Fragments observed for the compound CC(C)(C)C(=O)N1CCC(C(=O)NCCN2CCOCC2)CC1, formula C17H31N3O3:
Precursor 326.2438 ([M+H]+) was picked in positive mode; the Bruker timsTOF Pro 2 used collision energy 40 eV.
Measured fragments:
+++ 30-100%: 112.0766,114.0923,155.1187,239.1764. ++ 5-30%: 82.0661,88.0771,94.0661,131.1186,153.1026,242.1864,326.2449. + 0-5%: 84.0817,136.0764,138.0915.
